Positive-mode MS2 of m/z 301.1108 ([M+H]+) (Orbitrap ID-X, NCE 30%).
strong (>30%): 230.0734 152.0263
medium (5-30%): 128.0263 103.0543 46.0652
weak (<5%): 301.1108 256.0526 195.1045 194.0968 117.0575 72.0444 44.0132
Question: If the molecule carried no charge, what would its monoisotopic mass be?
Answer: 300.1029
Question: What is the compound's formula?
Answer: C17H17ClN2O
Question: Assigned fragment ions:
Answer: 256.0526 C15H11ClNO+; 230.0734 C14H13ClN+; 195.1045 C14H13N+; 152.0263 C8H7ClN+; 128.0263 C6H7ClN+; 103.0543 C8H7+; 46.0652 C2H8N+
Question: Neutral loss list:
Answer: C2H7N (dimethylamine or ethylamine) to 256.0526
Question: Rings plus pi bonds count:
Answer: 10
Question: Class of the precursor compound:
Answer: Benzoxazines
Question: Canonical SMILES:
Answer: CCN=C1Nc2ccc(Cl)cc2C(C)(c2ccccc2)O1
